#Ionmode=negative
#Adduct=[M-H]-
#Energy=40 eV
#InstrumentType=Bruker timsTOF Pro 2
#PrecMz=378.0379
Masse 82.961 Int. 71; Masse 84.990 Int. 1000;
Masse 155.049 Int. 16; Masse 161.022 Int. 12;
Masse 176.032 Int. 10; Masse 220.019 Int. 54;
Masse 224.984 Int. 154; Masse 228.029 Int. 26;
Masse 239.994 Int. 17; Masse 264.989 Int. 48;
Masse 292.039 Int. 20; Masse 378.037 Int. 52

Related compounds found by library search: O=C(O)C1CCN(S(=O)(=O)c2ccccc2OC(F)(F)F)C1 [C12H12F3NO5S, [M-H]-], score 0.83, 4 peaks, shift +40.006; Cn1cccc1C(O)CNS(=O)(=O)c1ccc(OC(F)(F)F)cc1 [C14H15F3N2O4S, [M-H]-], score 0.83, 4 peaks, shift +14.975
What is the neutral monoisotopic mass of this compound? 379.0450
Which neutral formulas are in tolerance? C13H12F3N3O5S (+0.5 ppm), C11H14F4NO7P (+2.0 ppm), C15H13N3O7S (-5.9 ppm), C11H16ClF2NO9 (-7.9 ppm), C16H8F3N3O5 (+9.4 ppm); 164 CHNOPSFCl formulas within 10 ppm
Provide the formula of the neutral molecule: C13H12F3N3O5S
Rings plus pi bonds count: 8
What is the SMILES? CCOC(=O)c1cc(NS(=O)(=O)c2ccccc2OC(F)(F)F)[nH]n1
